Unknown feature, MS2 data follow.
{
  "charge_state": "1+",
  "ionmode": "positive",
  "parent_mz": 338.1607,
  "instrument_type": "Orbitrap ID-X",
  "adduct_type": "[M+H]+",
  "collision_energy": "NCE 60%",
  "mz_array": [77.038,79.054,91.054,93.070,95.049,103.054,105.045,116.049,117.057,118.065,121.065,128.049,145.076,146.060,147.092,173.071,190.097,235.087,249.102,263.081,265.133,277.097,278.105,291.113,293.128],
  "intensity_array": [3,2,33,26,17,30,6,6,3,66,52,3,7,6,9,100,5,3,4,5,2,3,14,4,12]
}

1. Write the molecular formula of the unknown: C18H19N5O2
2. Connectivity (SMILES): C(=O)(NCCc1ccc(O)cc1)c1ccc(C)c(C)c1-n1cnnn1
3. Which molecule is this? EiM08-39695
